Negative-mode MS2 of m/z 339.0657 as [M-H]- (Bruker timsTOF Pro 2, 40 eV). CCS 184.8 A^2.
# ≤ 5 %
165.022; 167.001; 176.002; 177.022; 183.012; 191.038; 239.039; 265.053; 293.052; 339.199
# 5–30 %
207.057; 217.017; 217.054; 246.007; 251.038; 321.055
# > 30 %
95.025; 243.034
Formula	C17H13ClN4O2
Fragments	246.007 C11H5ClN3O2-; 243.034 C13H8ClN2O-; 217.054 C12H10ClN2-; 207.057 C13H7N2O-; 95.025 C4H3N2O-
Smiles	N(c1ccccc1)c1cc(Cl)ccc1NC(=O)c1ccc(=O)[nH]n1
